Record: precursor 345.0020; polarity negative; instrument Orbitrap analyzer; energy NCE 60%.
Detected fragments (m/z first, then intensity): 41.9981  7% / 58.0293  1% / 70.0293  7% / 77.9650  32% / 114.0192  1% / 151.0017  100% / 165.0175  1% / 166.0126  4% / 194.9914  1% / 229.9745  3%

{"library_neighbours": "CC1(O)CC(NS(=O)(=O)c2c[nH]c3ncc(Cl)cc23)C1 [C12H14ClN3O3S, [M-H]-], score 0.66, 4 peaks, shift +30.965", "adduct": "[M-H]-", "candidate_formulas": "C12H11FN2O5S2 (-0.2 ppm), C9H7ClF4N4O4 (+0.2 ppm), C11H13ClF2O6S (+1.0 ppm), C9H8Cl2N8O3 (-1.1 ppm), C13H7N4O6P (-3.0 ppm); 73 CHNOPSFCl formulas within 5 ppm", "formula": "C12H11FN2O5S2", "fragments": "151.0017 C8H4FS-, 77.9650 NO2S-, 70.0293 C3H4NO-, 41.9981 CNO-", "diagnostic_ions": "41.9981 = cyanate", "smiles": "NC(=O)CC(NS(=O)(=O)c1cc2cc(F)ccc2s1)C(=O)O"}
